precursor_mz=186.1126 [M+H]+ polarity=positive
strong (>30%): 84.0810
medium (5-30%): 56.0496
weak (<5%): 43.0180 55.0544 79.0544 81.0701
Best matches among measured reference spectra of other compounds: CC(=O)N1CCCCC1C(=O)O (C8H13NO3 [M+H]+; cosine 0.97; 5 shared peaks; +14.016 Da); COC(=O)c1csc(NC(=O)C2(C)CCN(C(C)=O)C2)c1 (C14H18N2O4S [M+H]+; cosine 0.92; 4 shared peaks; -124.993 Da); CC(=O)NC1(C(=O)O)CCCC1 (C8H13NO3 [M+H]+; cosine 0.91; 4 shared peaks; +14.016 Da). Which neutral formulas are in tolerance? C9H15NO3 (+0.7 ppm). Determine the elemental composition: C9H15NO3. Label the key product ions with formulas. 84.0810 C5H10N+, 56.0496 C3H6N+, 43.0180 C2H3O+. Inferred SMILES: CC(=O)N1CCCCC1CC(=O)O. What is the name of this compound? 1-Acetyl-2-piperidineacetic Acid. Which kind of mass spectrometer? Orbitrap ID-X. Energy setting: NCE 60.
